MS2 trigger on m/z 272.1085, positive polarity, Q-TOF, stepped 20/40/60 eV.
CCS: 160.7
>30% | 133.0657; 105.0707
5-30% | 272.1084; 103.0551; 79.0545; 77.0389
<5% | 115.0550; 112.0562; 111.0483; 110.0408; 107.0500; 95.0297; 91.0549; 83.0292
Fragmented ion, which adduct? [M+H]+. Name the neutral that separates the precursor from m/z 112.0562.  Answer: C10H8O2. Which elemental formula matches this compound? C16H14FNO2. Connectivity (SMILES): O=C(Nc1ccc(F)cc1)C1CCOc2ccccc21.
